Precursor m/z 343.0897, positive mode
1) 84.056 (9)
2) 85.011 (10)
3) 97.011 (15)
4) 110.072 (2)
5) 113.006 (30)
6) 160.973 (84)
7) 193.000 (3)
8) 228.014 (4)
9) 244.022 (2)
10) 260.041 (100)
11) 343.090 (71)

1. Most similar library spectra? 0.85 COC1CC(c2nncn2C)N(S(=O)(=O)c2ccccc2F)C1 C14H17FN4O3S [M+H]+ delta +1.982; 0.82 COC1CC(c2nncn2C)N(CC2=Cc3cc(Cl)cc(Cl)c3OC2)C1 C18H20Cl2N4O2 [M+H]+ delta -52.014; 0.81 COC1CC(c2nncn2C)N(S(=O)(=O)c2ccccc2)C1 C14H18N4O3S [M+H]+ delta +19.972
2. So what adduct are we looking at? [M+H]+
3. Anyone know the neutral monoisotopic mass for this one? 342.0820
4. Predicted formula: C13H18N4O3S2
5. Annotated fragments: 260.041 C10H14NO3S2+, 228.014 C9H10NO2S2+, 160.973 C5H5O2S2+, 97.011 C5H5S+, 85.011 C4H5S+, 84.056 C3H6N3+
6. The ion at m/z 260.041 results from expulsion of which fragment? C3H5N3
7. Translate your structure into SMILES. COC1CC(c2nncn2C)N(S(=O)(=O)c2ccc(C)s2)C1
8. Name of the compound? 3-[(2S,4R)-4-methoxy-1-[(5-methylthiophen-2-yl)sulfonyl]pyrrolidin-2-yl]-4-methyl-4H-1,2,4-triazole
9. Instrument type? Bruker timsTOF Pro 2
10. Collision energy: 20/40/60 eV combined
11. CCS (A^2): 170.9
